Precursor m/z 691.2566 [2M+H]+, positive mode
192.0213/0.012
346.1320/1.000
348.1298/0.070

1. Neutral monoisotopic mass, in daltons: 345.1244
2. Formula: C18H20ClN3O2
3. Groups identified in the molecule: amide; lactam; benzene ring; indole; piperazine; aryl chloride
4. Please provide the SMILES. Cc1[nH]c2ccc(Cl)cc2c1C(=O)N1CC(=O)NC2CCCCC21
5. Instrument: Bruker timsTOF Pro 2
6. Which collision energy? 20 eV
7. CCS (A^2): 251.8
